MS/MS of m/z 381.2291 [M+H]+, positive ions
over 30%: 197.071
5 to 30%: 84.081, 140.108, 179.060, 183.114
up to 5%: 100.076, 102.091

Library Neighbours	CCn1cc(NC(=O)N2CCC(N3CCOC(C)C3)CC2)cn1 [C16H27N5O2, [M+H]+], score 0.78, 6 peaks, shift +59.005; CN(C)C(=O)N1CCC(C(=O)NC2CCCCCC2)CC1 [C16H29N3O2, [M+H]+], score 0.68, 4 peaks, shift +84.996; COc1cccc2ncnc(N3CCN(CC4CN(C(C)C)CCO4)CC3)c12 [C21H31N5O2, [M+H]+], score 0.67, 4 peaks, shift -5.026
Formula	C22H28N4O2
Fragments	197.071 C12H9N2O+; 183.114 C9H15N2O2+; 179.060 C12H7N2+; 140.108 C8H14NO+; 84.081 C5H10N+
Smiles	CC1CN(C2CCN(C(=O)Nc3cccnc3-c3ccccc3)CC2)CCO1
Instrument	Bruker timsTOF Pro 2
Collision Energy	40 eV
Ccs	184.4
